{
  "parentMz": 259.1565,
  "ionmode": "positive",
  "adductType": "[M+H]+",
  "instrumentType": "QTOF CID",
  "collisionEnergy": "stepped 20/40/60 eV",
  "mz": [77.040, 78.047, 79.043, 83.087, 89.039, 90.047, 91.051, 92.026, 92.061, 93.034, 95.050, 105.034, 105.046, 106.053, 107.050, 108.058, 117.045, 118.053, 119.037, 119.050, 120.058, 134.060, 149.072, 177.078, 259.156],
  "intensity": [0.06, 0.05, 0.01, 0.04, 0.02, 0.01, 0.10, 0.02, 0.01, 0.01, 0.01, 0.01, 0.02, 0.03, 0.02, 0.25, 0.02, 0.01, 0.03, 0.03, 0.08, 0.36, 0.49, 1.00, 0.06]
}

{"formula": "C14H18N4O", "smiles": "COc1cccc(-c2nnn(CC3CCCC3)n2)c1"}
